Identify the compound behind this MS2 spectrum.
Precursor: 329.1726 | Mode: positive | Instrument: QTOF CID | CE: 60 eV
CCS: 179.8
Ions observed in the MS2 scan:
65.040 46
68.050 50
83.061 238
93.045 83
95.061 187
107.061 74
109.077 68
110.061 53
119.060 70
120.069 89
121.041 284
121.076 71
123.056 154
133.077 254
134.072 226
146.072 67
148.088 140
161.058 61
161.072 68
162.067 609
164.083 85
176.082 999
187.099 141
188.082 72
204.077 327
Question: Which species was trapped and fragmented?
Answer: [M+H]+
Question: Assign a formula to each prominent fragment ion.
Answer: 204.077 C10H10N3O2+, 176.082 C9H10N3O+, 162.067 C8H8N3O+
Question: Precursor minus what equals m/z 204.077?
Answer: C6H11N3
Question: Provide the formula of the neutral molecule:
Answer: C16H20N6O2
Question: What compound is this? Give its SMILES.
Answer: Cc1ccc(C(=O)NC2CCC(=O)N(C)C2c2nccn2C)nn1
Question: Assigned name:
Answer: 6-methyl-N-[(2R,3R)-1-methyl-2-(1-methyl-1H-imidazol-2-yl)-6-oxopiperidin-3-yl]pyridazine-3-carboxamide
